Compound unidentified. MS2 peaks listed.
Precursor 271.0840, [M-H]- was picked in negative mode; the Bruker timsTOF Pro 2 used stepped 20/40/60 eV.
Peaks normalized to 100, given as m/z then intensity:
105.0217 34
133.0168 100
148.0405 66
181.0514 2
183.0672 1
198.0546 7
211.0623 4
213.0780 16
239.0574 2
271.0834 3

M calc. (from [M-H]-): 271.0840 + 1.0073 = 272.0913 Da
Within 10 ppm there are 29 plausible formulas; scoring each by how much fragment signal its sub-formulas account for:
C13H12N4O3 +1.2 ppm, 100%
C11H17N2O4P -4.8 ppm, 100%
C7H14F2N4O5 -7.2 ppm, 100%
C7H17ClN4O5 +9.3 ppm, 100%
Candidate C13H12N4O3 preferred (+1.2 ppm, RDBE 10); candidates such as C11H17N2O4P achieve the same coverage only with more heteroatom kinds.
Fragment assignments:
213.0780 C11H9N4O-, loss of C2H2O2
211.0623 C11H7N4O-, loss of C2H4O2
148.0405 C8H6NO2-, loss of C5H5N3O
Substructures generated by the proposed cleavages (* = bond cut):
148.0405 *Oc1ccc(C#N)cc1OC
Result: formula C13H12N4O3, SMILES COc1cc(C#N)ccc1OCC(=O)Nc1cc[nH]n1
